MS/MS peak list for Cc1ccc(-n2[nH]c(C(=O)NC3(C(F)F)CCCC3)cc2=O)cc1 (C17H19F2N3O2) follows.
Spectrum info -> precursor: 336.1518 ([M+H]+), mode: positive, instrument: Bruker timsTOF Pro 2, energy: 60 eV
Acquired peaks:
201.067:999 146.062:835 77.040:670 91.055:556 79.056:529 118.066:418 130.066:370 106.066:363
